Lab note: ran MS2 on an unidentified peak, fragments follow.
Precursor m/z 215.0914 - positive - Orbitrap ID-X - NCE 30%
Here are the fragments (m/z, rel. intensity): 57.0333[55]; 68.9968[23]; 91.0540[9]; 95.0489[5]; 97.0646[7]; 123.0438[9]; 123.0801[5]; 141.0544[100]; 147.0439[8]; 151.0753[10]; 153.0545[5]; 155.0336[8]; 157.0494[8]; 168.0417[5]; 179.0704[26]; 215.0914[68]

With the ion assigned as [M+H]+, the free molecule has mass 215.0914 - 1.0073 = 214.0841.
There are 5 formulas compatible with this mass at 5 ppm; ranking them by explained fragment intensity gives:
C10H14O5 0.0 ppm, 88%
C8H16F2O2S +1.0 ppm, 73%
C6H10F4N4 -0.2 ppm, 3%
C11H18S2 -4.1 ppm, 3%
The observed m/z 151.0753 matches C9H11O2+, which is contained in C10H14O5 and absent from C8H16F2O2S.
Fragment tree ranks C10H14O5 first (0.0 ppm, RDBE 4).
Annotated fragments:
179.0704 C10H11O3+, loss of two waters (H4O2)
157.0494 C7H9O4+, loss of C3H6O
151.0753 C9H11O2+, loss of CH4O3
147.0439 C9H7O2+, loss of CH8O3
141.0544 C7H9O3+, loss of C3H6O2
123.0438 C7H7O2+, loss of C3H8O3
57.0333 C3H5O+, loss of C7H10O4
The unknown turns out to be (-)-annularin C; its formula is C10H14O5 and its SMILES is CCC(O)c1oc(=O)cc(OC)c1CO.
Isomers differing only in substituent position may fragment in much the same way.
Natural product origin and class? Polyketides / Cyclic polyketides / 2-pyrone derivatives
Source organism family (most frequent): Annulatascaceae
